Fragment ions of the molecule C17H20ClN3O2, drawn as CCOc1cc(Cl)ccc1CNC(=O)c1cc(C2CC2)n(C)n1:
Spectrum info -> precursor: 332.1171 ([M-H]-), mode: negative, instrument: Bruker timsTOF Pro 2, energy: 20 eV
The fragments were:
121.0770;36 (C7H9N2-),
152.9987;7,
155.0247;5,
164.0816;44 (C8H10N3O-),
164.1190;9,
304.0847;100 (C15H15ClN3O2-),
332.1172;96 (C17H19ClN3O2-)
CCS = 186.6
